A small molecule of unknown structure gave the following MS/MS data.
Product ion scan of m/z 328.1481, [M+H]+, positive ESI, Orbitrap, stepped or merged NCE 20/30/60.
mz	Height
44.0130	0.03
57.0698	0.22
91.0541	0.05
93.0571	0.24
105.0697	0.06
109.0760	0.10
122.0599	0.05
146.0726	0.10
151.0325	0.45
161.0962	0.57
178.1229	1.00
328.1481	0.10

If [M+H]+ is correct, the neutral compound is 328.1481 - 1.0073 = 327.1408 Da.
There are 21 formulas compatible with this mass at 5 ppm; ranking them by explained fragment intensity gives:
C18H21N3OS +0.9 ppm, 100%
C15H22FN3O2S -2.6 ppm, 100%
C17H23ClFNO2 +2.1 ppm, 97%
C8H19F2N9OS +2.1 ppm, 84%
C15H19F2N3O3 +4.2 ppm, 84%
Equal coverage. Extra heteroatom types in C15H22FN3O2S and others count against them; C18H21N3OS stands (+0.9 ppm, RDBE 10).
Interpreting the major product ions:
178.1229 C11H16NO+, loss of C7H6N2S
161.0962 C11H13O+, loss of C7H9N3S
151.0325 C7H7N2S+, loss of C11H15NO
146.0726 C10H10O+, loss of C8H12N3S
122.0599 C7H8NO+, loss of C11H14N2S
109.0760 C6H9N2+, loss of C12H13NOS
93.0571 C6H7N+, loss of C12H15N2OS
57.0698 C4H9+, loss of C14H13N3OS; butyl cation
So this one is Tenovin-3, C18H21N3OS, with SMILES CC(C)(C)c1ccc(C(=O)NC(=S)Nc2ccc(N)cc2)cc1.
